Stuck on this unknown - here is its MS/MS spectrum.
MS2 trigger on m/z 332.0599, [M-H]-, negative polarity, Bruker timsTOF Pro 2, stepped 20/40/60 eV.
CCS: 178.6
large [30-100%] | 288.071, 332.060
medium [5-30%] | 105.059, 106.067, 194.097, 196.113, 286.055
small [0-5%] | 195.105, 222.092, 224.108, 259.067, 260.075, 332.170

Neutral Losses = CO2 (carbon dioxide) to 288.071, CH2O2 (formic acid (or H2O + CO)) to 286.055
Formula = C16H15NO5S
Rdbe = 10
Smiles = Cc1cc(NS(=O)(=O)c2ccc3c(c2)COC3)ccc1C(=O)O
Name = 4-(1,3-dihydro-2-benzofuran-5-sulfonamido)-2-methylbenzoic acid
